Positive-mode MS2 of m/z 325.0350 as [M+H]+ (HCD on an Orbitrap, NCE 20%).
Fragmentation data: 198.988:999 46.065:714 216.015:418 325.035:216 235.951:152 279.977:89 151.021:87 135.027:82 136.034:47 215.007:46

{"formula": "C10H16N2O4S3", "smiles": "O=S1(=O)c2sc(S(N)(=O)=O)cc2C(NCC)CC1C", "name": "dorzolamide"}
